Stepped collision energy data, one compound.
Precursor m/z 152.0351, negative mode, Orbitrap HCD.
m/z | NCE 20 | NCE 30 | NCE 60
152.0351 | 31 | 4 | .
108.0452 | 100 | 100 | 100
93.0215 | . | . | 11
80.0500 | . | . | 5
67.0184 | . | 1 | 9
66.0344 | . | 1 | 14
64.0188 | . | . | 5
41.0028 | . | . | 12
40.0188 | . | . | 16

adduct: [M-H]-
fragments: 108.0452 C6H6NO-, 93.0215 C5H3NO-, 66.0344 C4H4N-
formula: C7H7NO3
smiles: Cc1cc[nH]c(=O)c1C(=O)O
